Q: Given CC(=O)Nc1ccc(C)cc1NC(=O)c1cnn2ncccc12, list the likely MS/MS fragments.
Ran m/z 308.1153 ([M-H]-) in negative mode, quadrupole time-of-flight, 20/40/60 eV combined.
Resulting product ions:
90.035: 8
118.041: 100
121.076: 5
132.033: 5
147.057: 26
266.105: 58
308.115: 74
CCS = 184.3
